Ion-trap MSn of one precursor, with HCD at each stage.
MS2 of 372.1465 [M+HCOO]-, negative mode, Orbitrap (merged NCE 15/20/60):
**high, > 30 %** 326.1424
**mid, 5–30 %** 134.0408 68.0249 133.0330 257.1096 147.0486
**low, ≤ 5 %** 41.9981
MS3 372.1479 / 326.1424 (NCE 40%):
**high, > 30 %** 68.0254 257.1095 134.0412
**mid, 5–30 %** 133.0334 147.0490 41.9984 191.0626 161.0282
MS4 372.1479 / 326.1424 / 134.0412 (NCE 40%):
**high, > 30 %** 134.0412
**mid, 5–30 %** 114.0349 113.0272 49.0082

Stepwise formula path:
C18H19FN5O3-, minus CH2O2 gives C17H17FN5O-, minus C9H12N4O gives C8H5FN-
{"formula": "C17H18FN5O", "smiles": "O=C(c1cc2cc(F)ccc2[nH]1)N1CCCC(Cn2ccnn2)C1"}
